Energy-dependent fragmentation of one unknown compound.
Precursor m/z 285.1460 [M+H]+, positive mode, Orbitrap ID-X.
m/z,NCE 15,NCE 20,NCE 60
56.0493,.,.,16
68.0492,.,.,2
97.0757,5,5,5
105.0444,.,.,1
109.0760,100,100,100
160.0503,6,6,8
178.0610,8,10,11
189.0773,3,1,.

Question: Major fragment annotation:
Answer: 109.0760 C6H9N2+
Question: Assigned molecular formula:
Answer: C14H16N6O
Question: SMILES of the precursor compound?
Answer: Cc1ccn2ncc(C(=O)NCc3cnn(C)c3C)c2n1
